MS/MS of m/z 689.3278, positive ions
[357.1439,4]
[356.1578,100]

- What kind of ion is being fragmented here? [2M+Na]+
- So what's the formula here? C17H23N3O4
- Molecular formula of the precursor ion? C34H46N6NaO8+
- What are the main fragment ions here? 356.1578 C17H23N3NaO4+
- Instrument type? Bruker timsTOF Pro 2
- CE: 20 eV
- Collision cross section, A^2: 251.8
